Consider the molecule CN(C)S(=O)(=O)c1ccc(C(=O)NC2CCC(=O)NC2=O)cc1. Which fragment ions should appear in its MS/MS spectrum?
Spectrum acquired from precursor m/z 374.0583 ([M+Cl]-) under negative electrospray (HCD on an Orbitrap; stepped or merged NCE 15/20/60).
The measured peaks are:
41.998: 0.13
82.029: 0.09
108.012: 0.03
128.035: 0.05
139.993: 0.02
141.001: 0.07
230.069: 0.08
338.082: 1.00
